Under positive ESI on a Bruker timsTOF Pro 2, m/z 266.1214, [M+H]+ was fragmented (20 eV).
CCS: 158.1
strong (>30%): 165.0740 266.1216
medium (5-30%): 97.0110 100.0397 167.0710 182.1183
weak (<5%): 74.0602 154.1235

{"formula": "C14H19NO2S", "smiles": "C1CCCCC1(C(=O)N1CC(O)C1)c1cccs1"}
